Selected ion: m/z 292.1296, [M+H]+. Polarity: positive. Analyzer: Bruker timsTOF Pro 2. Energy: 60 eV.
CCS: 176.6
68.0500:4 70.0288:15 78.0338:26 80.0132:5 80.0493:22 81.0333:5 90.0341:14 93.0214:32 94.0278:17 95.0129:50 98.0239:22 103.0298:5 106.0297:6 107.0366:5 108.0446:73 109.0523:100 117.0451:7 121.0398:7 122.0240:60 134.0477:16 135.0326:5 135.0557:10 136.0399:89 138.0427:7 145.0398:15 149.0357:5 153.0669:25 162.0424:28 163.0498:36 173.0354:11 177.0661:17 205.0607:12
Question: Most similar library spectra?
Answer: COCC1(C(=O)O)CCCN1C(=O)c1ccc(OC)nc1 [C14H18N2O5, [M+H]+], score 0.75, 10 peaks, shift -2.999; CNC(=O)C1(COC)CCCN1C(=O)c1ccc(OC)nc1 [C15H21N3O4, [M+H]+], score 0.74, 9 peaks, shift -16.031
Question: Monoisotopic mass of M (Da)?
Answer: 291.1219
Question: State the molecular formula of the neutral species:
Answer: C14H17N3O4
Question: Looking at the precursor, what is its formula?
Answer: C14H18N3O4+
Question: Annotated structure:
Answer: C(C)(C)N1C(=O)CC(NC(=O)c2ccc(OC)nc2)C1=O
